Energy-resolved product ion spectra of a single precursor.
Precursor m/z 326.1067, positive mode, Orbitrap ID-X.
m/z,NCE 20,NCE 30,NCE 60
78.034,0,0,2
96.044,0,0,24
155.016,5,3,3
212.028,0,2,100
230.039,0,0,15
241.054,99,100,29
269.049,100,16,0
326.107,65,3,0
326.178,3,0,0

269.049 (C13H9N4OS+) is most intense at low collision energy but is overtaken by 212.028 (C11H6N3S+) at high collision energy.
{"adduct": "[M+H]+", "fragments": "269.049 C13H9N4OS+; 241.054 C12H9N4S+; 230.039 C11H8N3OS+; 212.028 C11H6N3S+; 96.044 C5H6NO+", "formula": "C16H15N5OS", "smiles": "O=C(CNc1nc(-c2ccccn2)nc2sccc12)NC1CC1"}
